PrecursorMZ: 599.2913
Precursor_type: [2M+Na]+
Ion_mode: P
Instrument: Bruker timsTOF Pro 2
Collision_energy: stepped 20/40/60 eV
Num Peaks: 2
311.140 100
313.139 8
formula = C13H24N2O3S
